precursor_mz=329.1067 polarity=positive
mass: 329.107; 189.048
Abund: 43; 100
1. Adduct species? [M+H]+
2. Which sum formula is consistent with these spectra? C16H16N4O2S
3. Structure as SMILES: CCn1nccc1C(=O)OC1CN(c2nc3ccccc3s2)C1
4. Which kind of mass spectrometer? Orbitrap ID-X
5. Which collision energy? NCE 20%
